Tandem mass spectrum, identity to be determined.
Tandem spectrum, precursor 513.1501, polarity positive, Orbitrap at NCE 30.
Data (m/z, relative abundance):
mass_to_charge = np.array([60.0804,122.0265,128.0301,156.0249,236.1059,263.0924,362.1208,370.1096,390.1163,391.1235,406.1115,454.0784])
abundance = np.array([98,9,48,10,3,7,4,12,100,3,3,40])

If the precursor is [M+H]+, then M = 513.1501 - 1.0073 = 512.1428 Da.
251 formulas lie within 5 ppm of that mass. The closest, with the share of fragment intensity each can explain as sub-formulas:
C27H21FN6O2S -0.5 ppm, 100%
C21H29ClN6O3S2 -0.6 ppm, 100%
C18H23F2N10O2PS -0.7 ppm, 100%
C24H22F2N6O3S -2.7 ppm, 100%
Fragment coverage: C24H22F2N6O3S equals C27H21FN6O2S. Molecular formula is C24H22F2N6O3S (-2.7 ppm, RDBE 16).
Peak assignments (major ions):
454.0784 C21H14F2N5O3S+, loss of C3H9N
390.1163 C21H14F2N5O+, loss of C3H9NO2S
370.1096 C21H13FN5O+, loss of C3H10FNO2S
128.0301 C6H4F2N+, loss of C18H19N5O3S
60.0804 C3H10N+, loss of C21H13F2N5O3S
Structural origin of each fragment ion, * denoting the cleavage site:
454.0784 *S(=O)(=O)Nc1ccc(F)c(C(=O)c2c[nH]c3ncc(-c4cnc(C5CC5)nc4)cc23)c1F
390.1163 *Nc1ccc(F)c(C(=O)c2c[nH]c3ncc(-c4cnc(C5CC5)nc4)cc23)c1F
128.0301 *Nc1ccc(F)c(*)c1F
60.0804 *N(C)CC
Taken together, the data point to CCN(C)S(=O)(=O)Nc1ccc(F)c(C(=O)c2c[nH]c3ncc(-c4cnc(C5CC5)nc4)cc23)c1F (C24H22F2N6O3S).
